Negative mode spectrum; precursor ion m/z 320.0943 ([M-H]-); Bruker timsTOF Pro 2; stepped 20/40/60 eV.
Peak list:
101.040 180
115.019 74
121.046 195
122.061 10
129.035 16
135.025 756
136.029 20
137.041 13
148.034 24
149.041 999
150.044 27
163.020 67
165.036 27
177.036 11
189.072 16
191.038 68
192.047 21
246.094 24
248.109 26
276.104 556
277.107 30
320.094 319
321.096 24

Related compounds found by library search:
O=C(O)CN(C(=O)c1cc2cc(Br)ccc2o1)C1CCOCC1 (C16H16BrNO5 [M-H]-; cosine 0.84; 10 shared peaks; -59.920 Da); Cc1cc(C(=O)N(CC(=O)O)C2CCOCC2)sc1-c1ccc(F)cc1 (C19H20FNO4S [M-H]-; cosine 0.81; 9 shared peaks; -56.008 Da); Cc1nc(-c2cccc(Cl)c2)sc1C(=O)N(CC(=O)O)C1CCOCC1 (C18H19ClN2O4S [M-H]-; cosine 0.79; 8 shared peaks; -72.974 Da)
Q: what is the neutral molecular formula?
C16H16FNO5
Which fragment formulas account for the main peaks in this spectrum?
276.104 C15H15FNO3-, 135.025 C8H4FO-, 121.046 C8H6F-, 115.019 C8H3O-, 101.040 C8H5-
Identity:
2-[1-(5-fluoro-1-benzofuran-2-yl)-N-(oxan-4-yl)formamido]acetic acid
Structural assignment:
O=C(O)CN(C(=O)c1cc2cc(F)ccc2o1)C1CCOCC1
